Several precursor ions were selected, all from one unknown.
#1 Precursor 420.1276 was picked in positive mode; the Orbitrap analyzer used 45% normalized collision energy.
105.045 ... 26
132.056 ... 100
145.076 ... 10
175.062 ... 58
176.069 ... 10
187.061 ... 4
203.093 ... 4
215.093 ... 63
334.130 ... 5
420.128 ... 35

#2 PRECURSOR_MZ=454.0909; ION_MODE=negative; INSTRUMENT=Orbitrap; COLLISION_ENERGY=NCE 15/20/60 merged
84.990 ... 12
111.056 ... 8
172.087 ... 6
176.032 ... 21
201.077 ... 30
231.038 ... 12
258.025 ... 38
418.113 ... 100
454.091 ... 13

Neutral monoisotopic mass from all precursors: 419.1203 from 420.1276 as [M+H]+, 419.1215 from 454.0909 as [M+Cl]-.
FORMULA	C19H16F3N5O3
FRAGMENTS	from the [M+Cl]- precursor, 418.113 C19H15F3N5O3-; 84.990 CF3O-
SMILES	O=C(Cn1nc(-c2cccnc2)n(C2CC2)c1=O)Nc1ccc(OC(F)(F)F)cc1
